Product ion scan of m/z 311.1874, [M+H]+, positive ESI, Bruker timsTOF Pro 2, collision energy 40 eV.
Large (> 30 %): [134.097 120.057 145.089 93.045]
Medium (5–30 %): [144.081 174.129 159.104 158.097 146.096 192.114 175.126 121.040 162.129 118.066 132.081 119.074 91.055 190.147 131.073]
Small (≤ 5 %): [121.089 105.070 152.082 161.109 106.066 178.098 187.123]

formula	C18H22N4O
smiles	CCC1CN(C)c2ccccc2CN1C(=O)c1cnc(C)cn1
